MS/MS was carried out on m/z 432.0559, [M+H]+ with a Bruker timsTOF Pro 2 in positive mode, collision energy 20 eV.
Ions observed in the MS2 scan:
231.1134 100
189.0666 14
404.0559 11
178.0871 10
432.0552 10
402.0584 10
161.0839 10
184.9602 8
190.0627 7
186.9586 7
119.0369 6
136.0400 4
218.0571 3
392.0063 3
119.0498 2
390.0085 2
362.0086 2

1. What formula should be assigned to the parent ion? C19H19BrN3O4+
2. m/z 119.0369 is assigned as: C7H5NO+
3. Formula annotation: C19H18BrN3O4
4. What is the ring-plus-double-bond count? 12
5. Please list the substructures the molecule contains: amide; benzene ring; aryl bromide
6. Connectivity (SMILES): CC(C)Oc1ccc(-c2nonc2NC(=O)COc2ccc(Br)cc2)cc1
7. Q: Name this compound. 2-(4-bromophenoxy)-N-{4-[4-(propan-2-yloxy)phenyl]-1,2,5-oxadiazol-3-yl}acetamide
